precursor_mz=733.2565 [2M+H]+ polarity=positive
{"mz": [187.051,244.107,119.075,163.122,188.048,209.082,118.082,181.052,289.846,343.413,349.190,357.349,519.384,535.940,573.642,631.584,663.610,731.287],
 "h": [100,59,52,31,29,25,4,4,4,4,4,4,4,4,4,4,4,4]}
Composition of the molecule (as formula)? C17H22N2O5S
Any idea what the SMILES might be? C(=O)(NCc1ccc(OCCC)cc1C)c1coc(S(=O)(=O)NC)c1
Instrument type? Bruker timsTOF Pro 2
Collision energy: 60 eV
Collision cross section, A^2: 260.4
